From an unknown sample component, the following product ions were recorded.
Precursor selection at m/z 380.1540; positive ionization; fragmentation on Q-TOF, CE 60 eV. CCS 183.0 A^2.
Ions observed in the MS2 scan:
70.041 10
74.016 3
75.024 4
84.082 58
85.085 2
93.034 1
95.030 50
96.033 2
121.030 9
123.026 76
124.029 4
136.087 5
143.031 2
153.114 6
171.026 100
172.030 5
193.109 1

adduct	[M+H]+
neutral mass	379.1456
precursor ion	C17H20F2N5O3+
fragments	171.026 C8H5F2O2+, 136.087 C7H10N3+, 84.082 C5H10N+, 70.041 C2H4N3+
diagnostic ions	84.082 = tetrahydropyridinium (piperidine type)
formula	C17H19F2N5O3
rdbe	10
smiles	O=C(NCC(=O)N1CCCCC1c1nc[nH]n1)c1ccccc1OC(F)F
